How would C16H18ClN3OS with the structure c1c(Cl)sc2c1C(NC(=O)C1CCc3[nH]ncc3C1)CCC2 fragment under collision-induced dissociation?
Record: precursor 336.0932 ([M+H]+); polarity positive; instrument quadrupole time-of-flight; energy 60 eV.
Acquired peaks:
strong (>30%): 136.0346 135.0269 171.0039
medium (5-30%): 91.0554 121.0768 130.9721 134.0199 137.0161
Ion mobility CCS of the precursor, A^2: 175.7
